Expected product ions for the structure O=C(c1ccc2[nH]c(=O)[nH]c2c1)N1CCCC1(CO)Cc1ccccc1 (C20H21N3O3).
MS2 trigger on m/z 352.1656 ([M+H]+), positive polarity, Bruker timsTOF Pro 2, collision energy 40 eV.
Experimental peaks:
  91.055|8 C7H7+
  105.045|4 C6H5N2+
  129.071|2 C10H9+
  133.040|18 C7H5N2O+
  161.035|100 C8H5N2O2+
  174.129|6 C12H16N+
  192.139|5 C12H18NO+
CCS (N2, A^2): 185.1
